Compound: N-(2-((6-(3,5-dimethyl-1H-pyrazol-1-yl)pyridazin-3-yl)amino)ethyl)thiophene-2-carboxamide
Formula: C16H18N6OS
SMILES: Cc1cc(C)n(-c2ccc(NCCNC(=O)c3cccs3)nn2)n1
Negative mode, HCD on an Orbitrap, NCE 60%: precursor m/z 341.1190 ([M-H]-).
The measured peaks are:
41.9980 100
82.9955 63
95.0609 3
188.0933 10
